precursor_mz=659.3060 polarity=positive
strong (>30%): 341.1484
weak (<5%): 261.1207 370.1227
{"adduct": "[2M+Na]+", "formula": "C17H22N2O4", "smiles": "COC1CC(C(=O)N(Cc2ccco2)Cc2ccco2)N(C)C1", "instrument": "Bruker timsTOF Pro 2", "collision_energy": "60 eV", "ccs": "249.1"}
